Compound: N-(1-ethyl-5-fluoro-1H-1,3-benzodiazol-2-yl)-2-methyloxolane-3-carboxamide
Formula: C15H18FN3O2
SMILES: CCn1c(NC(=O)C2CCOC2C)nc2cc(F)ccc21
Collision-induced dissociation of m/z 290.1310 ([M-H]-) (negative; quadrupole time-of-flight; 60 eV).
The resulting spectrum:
strong (>30%): 150.0473 [C7H5FN3-]
medium (5-30%): 149.0394 176.0269 [C8H3FN3O-]
CCS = 168.8
